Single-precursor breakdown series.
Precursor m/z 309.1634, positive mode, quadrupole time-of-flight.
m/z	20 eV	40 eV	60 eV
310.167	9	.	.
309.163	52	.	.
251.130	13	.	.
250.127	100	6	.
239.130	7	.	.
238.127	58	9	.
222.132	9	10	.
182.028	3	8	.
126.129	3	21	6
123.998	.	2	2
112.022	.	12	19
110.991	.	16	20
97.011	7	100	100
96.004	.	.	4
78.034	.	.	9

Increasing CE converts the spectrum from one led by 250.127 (C14H20NOS+) to one led by 97.011 (C5H5S+).
Q: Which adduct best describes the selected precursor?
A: [M+H]+
Q: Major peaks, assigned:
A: 250.127 C14H20NOS+, 238.127 C13H20NOS+, 222.132 C13H20NS+, 126.129 C8H16N+, 112.022 C5H6NS+, 110.991 C5H3OS+, 97.011 C5H5S+
Q: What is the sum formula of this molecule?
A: C16H24N2O2S
Q: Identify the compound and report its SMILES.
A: CC1(CC)CCCN(C(=O)c2ccc(CNC(C)=O)s2)C1
